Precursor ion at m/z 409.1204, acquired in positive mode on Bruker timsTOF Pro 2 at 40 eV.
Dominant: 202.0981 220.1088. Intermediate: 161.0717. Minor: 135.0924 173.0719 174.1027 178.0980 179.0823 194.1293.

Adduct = [M+H]+
Formula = C19H22Cl2N4O2
Smiles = CC(=O)NCC1CCn2ncc(C(=O)NCCc3ccc(Cl)cc3Cl)c2C1
